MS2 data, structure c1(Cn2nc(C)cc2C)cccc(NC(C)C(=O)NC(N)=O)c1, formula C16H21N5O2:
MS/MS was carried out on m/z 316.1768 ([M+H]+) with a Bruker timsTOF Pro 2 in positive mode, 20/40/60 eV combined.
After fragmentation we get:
30-100%: 132.0816	133.0892	228.1503	299.1508
5-30%: 91.0552	117.0581	177.1030	203.0832	273.1724
0-5%: 90.0472	118.0658	149.1081	160.0765	175.0872	202.0985	316.1774
Ion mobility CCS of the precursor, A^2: 168.8
